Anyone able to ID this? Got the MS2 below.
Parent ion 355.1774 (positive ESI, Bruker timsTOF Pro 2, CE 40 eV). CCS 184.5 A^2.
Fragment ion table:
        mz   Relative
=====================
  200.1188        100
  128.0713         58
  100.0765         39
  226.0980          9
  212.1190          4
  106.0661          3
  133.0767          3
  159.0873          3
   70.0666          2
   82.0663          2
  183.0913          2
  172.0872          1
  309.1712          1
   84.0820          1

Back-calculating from [M+H]+, 355.1774 - 1.0073 yields a neutral mass of 354.1701 Da.
There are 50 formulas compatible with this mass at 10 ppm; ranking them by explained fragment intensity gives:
C10H24FN8O3P +2.3 ppm, 100%
C19H22N4O3 +2.6 ppm, 100%
C12H19FN10O2 +7.0 ppm, 100%
Candidate C19H22N4O3 preferred (+2.6 ppm, RDBE 11); candidates such as C12H19FN10O2 achieve the same coverage only with more heteroatom kinds.
Product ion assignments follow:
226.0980 C13H12N3O+, loss of C6H11NO2
212.1190 C13H14N3+, loss of C6H9NO3
200.1188 C12H14N3+, loss of C7H9NO3
128.0713 C6H10NO2+, loss of C13H13N3O
100.0765 C5H10NO+, loss of C14H13N3O2
The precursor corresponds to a C19H22N4O3 species with structure c1cccc(-n2nc(C3CC3)cc2NC(=O)CN2CCCC2C(=O)O)c1.
